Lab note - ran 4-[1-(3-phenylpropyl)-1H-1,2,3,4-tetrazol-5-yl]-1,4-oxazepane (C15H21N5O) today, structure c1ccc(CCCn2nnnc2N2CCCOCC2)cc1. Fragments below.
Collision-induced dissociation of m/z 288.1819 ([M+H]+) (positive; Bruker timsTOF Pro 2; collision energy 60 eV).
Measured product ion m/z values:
tall, 30-100%:
91.0550 [C7H7+]
medium, 5-30%:
69.0457, 77.0394 [C6H5+]
short, 0-5%:
65.0396 [C5H5+]
